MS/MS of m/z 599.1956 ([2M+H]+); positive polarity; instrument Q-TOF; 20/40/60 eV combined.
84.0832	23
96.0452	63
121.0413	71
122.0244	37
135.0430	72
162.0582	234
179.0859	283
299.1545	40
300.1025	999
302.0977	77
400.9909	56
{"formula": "C12H17N3O4S", "fragments": "162.0582 C6H12NO2S+; 122.0244 C6H4NO2+; 121.0413 C3H9N2OS+; 96.0452 C5H6NO+", "groups": "amide, sulfonamide, pyridine, piperidine", "name": "2-hydroxy-N-(1-methanesulfonylpiperidin-3-yl)pyridine-3-carboxamide", "smiles": "CS(=O)(=O)N1CCCC(NC(=O)c2cccnc2O)C1"}
